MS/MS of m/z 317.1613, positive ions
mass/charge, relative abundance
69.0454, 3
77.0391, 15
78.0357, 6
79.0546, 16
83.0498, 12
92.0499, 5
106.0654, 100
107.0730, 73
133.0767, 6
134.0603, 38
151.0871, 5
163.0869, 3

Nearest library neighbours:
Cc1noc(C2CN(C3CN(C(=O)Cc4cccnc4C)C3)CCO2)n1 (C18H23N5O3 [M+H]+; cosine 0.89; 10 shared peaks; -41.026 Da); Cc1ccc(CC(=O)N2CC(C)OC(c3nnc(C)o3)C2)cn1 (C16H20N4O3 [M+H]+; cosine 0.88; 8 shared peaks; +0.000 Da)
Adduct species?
[M+H]+
What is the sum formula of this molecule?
C16H20N4O3
Which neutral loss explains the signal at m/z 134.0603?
C8H13N3O2
2D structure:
Cc1noc(C2OCCC2CNC(=O)Cc2cccnc2C)n1
Instrument:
Bruker timsTOF Pro 2
Which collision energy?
60 eV
CCS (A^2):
168.9
